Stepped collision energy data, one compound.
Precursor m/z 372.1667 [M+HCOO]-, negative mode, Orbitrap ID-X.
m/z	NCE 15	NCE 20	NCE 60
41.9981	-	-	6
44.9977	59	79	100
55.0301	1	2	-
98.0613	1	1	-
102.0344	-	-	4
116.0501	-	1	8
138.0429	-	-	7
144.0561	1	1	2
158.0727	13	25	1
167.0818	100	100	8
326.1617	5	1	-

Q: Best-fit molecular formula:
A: C17H21N5O2
Q: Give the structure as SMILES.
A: CNC(=O)C1CCCCN1C(=O)Cn1cnc(-c2ccccc2)n1
